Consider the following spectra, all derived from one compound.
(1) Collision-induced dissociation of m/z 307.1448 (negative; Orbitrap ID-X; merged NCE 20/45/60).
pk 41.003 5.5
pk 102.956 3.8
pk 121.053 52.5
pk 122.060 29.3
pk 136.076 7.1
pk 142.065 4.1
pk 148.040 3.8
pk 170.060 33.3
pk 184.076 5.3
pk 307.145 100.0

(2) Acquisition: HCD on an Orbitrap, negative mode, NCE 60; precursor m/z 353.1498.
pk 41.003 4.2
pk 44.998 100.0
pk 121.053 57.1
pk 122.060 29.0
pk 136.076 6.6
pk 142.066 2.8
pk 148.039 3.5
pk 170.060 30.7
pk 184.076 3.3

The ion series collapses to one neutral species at 308.1521 from 307.1448 as [M-H]-; 308.1516 from 353.1498 as [M+HCOO]-.
Formula: C19H20N2O2
Fragments: from the [M+HCOO]- precursor, 170.060 C11H8NO-; 136.076 C8H10NO-; 122.060 C7H8NO-; 121.053 C7H7NO-; 41.003 C2HO-
Smiles: COc1ccc(C)cc1NC(=O)CCc1cccc2[nH]ccc12
Name: 3-(1H-INDOL-4-YL)-N-(2-METHOXY-5-METHYLPHENYL)PROPANAMIDE
